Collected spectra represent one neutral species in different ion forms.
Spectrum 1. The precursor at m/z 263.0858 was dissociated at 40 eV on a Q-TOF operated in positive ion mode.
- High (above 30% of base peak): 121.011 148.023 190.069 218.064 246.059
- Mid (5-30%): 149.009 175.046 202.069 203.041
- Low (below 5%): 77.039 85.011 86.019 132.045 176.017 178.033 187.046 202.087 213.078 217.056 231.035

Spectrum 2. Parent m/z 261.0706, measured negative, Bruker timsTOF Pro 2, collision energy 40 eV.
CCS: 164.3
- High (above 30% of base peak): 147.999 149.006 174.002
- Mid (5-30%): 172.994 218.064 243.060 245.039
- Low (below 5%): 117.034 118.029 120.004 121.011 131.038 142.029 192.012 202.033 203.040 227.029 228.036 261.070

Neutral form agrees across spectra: 262.0785 from 263.0858 as [M+H]+; 262.0779 from 261.0706 as [M-H]-.
- Identify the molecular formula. C13H14N2O2S
- Fragment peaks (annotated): from the [M-H]- precursor, 245.039 C12H9N2O2S-; 243.060 C13H11N2OS-; 218.064 C12H12NOS-; 174.002 C9H4NOS-; 172.994 C9H3NOS-
- Proposed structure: CC(C)c1nc(-c2ccc(O)c(C(N)=O)c2)cs1
